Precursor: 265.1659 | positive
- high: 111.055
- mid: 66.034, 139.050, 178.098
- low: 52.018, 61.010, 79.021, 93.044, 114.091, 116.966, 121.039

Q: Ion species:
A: [M+H]+
Q: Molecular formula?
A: C13H20N4O2
Q: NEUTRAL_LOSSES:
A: C4H9NO (morpholine) to 178.098
Q: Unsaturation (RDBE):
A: 6
Q: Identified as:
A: N,5-dimethyl-N-[2-(morpholin-4-yl)ethyl]pyrazine-2-carboxamide
Q: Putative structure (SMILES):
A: Cc1cnc(C(=O)N(C)CCN2CCOCC2)cn1
Q: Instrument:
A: Orbitrap ID-X
Q: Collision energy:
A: NCE 60%
